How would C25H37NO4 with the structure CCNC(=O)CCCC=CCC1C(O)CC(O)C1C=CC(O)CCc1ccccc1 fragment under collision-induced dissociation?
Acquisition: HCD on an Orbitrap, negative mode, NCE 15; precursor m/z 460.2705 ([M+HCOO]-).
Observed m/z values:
44.9978 / 100
460.2692 / 42
414.2641 / 20 = C25H36NO4-
370.2374 / 19 = C23H32NO3-
352.2268 / 10 = C23H30NO2-
